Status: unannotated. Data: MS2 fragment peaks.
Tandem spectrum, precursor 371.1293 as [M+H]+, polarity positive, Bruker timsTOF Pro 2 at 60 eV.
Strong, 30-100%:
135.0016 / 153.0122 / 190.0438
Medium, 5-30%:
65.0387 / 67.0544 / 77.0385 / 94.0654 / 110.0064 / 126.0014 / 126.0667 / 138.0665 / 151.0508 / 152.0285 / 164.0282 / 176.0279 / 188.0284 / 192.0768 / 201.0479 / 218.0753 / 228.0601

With [M+H]+ as the ion type, we get M = 371.1293 - 1.0073 = 370.1220.
120 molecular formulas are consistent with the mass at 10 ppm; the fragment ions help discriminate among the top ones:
C14H19FN6O3S -0.8 ppm, 100%
C15H23N4O3PS -2.2 ppm, 100%
C17H18N6O2S +2.2 ppm, 100%
Tie-break: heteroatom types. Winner C17H18N6O2S (+2.2 ppm, RDBE 12); runner-up C14H19FN6O3S needs more element kinds.
Top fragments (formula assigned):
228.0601 C12H10N3S+, loss of C5H9N3O2
218.0753 C11H12N3S+, loss of C6H7N3O2
190.0438 C9H8N3S+, loss of C8H11N3O2
176.0279 C8H6N3S+, loss of C9H13N3O2
164.0282 C7H6N3S+, loss of C10H13N3O2
135.0016 C6H3N2S+, loss of C11H16N4O2
126.0667 C5H8N3O+, loss of C12H11N3OS
94.0654 C6H8N+, loss of C11H11N5O2S
67.0544 C5H7+, loss of C12H12N6O2S
Confirmed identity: N-(6-methoxypyrimidin-4-yl)-1-{thieno[2,3-d]pyrimidin-4-yl}piperidine-3-carboxamide, C17H18N6O2S, COc1cc(NC(=O)C2CCCN(c3ncnc4sccc34)C2)ncn1
